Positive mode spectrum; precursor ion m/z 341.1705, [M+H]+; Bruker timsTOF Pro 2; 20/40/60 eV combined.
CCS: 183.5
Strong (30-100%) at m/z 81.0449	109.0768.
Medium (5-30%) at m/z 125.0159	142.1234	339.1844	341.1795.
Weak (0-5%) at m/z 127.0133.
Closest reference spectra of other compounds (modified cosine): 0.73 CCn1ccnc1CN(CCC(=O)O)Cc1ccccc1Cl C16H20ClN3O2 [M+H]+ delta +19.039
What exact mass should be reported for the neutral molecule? 340.1623
Possible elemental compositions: C19H29ClOS (+1.4 ppm), C15H19F3N6 (+2.6 ppm), C13H25FN2O7 (-4.0 ppm), C9H21F5N6O2 (-4.1 ppm), C17H20N6O2 (-4.6 ppm); 46 CHNOPSFCl formulas within 10 ppm
Identify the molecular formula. C15H19F3N6
Key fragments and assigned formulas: 109.0768 C6H9N2+, 81.0449 C4H5N2+
Report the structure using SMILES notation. C(F)(F)(F)c1ccnc(N2CCN(Cc3cnn(CC)c3)CC2)n1
Name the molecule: 2-{4-[(1-ethyl-1H-pyrazol-4-yl)methyl]piperazin-1-yl}-4-(trifluoromethyl)pyrimidine
